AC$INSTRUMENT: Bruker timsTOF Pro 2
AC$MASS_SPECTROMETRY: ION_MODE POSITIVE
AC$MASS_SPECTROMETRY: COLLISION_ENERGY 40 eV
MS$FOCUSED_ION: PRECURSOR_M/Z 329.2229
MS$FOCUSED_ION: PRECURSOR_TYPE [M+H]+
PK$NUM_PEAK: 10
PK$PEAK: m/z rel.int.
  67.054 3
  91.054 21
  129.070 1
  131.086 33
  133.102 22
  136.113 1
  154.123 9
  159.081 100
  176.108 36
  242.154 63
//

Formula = C20H28N2O2
Smiles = O=C(NC1CCCC1N1CCC(O)C1)c1cccc2c1CCCC2
